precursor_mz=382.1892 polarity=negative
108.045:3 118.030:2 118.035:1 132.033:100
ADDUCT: [M-H]-
FORMULA: C20H25N5O3
RDBE: 11
GROUPS: lactam; methoxy; benzene ring; pyrazole
SMILES: COCCN1C(=O)CC(CNc2nc3ccccc3o2)C1c1cnn(C)c1C
INSTRUMENT: Bruker timsTOF Pro 2
COLLISION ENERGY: 60 eV
CCS: 192.8
